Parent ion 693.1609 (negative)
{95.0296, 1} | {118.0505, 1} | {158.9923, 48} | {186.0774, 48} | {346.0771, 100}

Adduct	[2M-H]-
Formula	C14H18FNO6S
Smiles	CC(CC(=O)NCC(C)(O)C(=O)O)S(=O)(=O)c1ccc(F)cc1
Instrument	Bruker timsTOF Pro 2
Collision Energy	40 eV
Ccs	234.2
